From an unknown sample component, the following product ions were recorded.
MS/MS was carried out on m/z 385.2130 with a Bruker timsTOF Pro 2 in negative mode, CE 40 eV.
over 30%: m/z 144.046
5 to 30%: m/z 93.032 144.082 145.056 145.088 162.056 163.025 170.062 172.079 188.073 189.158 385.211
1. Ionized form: [M-H]-
2. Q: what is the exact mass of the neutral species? 386.2206
3. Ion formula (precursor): C22H29N2O4-
4. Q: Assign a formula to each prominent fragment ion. 188.073 C11H10NO2-; 172.079 C11H10NO-; 170.062 C11H8NO-; 162.056 C9H8NO2-; 144.082 C10H10N-; 144.046 C9H6NO-
5. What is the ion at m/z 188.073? C11H10NO2-
6. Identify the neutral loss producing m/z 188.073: C11H19NO2
7. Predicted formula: C22H30N2O4
8. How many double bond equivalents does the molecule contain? 9
9. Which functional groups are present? amide; phenol; benzene ring; morpholine; pyrrolidine
10. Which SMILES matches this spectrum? CC1(C)CN(C(=O)C2CCCN2C(=O)c2ccccc2O)CC2(CCCC2)O1
